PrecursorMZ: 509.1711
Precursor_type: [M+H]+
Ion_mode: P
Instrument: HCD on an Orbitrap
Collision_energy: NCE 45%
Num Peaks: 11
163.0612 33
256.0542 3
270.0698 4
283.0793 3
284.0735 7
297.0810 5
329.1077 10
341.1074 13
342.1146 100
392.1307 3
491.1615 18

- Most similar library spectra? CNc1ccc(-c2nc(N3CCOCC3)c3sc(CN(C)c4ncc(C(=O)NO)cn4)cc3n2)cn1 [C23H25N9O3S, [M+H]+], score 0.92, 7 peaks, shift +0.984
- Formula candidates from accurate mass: C23H24N8O4S (-0.6 ppm), C31H20N6O2 (-1.9 ppm), C14H24F4N8O8 (-3.0 ppm); 221 CHNOPSFCl formulas within 5 ppm
- Best-fit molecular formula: C23H24N8O4S
- Ion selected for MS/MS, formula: C23H25N8O4S+
- Assigned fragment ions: 491.1615 C23H23N8O3S+; 341.1074 C17H17N4O2S+; 329.1077 C16H17N4O2S+; 297.0810 C15H13N4OS+; 163.0612 C7H7N4O+
- Neutral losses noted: H2O (water) to 491.1615
- RDBE: 16
- What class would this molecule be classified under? Pyrimidines and pyrimidine derivatives
- Annotation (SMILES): c1nc(N(C)Cc2cc3nc(-c4ccc(OC)nc4)nc(N4CCOCC4)c3s2)ncc1C(=O)NO
